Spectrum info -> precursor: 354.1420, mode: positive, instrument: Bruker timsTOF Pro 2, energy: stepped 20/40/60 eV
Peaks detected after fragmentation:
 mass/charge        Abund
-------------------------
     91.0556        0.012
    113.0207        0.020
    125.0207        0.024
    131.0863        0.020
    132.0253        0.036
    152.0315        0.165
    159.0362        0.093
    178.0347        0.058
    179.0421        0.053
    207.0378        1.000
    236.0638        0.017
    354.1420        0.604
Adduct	[M+H]+
Formula	C20H17F2N3O
Smiles	O=C(c1ccn(-c2ccc(F)cc2F)n1)N1CCC(c2ccccc2)C1
